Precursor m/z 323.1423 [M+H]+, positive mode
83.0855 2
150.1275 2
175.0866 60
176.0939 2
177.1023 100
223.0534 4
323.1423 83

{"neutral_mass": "322.1351", "formula": "C16H22N2O3S", "precursor_ion": "C16H23N2O3S+", "smiles": "O=C1CCCN1c1ccc(NS(=O)(=O)C2CCCCC2)cc1", "instrument": "Orbitrap ID-X", "collision_energy": "NCE 20"}
